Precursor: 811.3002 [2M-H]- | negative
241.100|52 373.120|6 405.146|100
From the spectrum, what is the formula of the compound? C23H22N2O5
Assign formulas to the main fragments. 405.146 C23H21N2O5-; 373.120 C22H17N2O4-; 241.100 C14H13N2O2-
Equivalents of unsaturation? 14
Structure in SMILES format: COC(=O)C(NC(=O)CCNC(=O)c1ccc2ccccc2c1)c1ccc(O)cc1
Which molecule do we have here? methyl 2-(4-hydroxyphenyl)-2-{3-[(naphthalen-2-yl)formamido]propanamido}acetate
Which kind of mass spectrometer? Bruker timsTOF Pro 2
Energy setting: 20 eV
CCS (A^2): 267.5
